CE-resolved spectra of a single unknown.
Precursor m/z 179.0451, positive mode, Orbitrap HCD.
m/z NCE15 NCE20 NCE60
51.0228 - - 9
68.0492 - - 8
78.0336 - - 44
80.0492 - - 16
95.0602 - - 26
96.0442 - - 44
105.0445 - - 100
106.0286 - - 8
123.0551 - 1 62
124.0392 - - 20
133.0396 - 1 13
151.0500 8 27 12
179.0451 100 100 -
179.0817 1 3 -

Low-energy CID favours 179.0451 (C8H7N2O3+), whereas high-energy CID favours 105.0445 (C6H5N2+).
ADDUCT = [M+H]+
FRAGMENTS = 151.0500 C7H7N2O2+, 133.0396 C7H5N2O+, 124.0392 C6H6NO2+, 123.0551 C6H7N2O+, 105.0445 C6H5N2+, 96.0442 C5H6NO+, 95.0602 C5H7N2+, 80.0492 C5H6N+
FORMULA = C8H6N2O3
SMILES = O=C1Cc2c(C(=O)O)ccnc2N1
